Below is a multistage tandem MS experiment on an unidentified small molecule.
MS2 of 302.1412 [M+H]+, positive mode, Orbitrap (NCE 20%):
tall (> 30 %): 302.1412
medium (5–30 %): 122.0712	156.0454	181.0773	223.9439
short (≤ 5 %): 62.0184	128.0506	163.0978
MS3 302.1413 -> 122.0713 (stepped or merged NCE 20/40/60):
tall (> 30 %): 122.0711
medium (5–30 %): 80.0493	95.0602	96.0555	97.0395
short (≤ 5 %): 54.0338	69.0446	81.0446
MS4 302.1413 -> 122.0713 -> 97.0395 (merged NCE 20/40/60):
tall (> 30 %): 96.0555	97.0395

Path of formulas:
C15H17FN5O+ -(C9H9FN2O)-> C6H8N3+
1. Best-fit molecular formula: C15H16FN5O
2. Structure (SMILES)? Cc1cc(F)cnc1C(=O)N1CCN(c2ncccn2)CC1
